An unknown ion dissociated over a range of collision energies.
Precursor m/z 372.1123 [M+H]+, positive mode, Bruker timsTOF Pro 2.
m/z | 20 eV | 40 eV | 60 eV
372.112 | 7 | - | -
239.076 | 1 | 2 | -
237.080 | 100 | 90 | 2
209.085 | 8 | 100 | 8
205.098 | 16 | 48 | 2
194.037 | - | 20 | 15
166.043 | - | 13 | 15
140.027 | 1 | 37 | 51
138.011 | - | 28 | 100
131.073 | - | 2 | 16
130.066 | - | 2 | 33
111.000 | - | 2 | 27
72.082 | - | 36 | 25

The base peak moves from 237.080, C12H14ClN2O+, at the lowest energy to 138.011, C7H5ClN+, at the highest.
FRAGMENTS	237.080 C12H14ClN2O+, 209.085 C11H14ClN2+, 194.037 C10H9ClNO+, 166.043 C9H9ClN+, 140.027 C7H7ClN+, 138.011 C7H5ClN+, 131.073 C9H9N+, 130.066 C9H8N+
FORMULA	C19H18ClN3O3
SMILES	CN(Cc1cc(-c2ccco2)on1)C1CCN(c2ccccc2Cl)C1=O
NAME	1-(2-chlorophenyl)-3-({[5-(furan-2-yl)-1,2-oxazol-3-yl]methyl}(methyl)amino)pyrrolidin-2-one
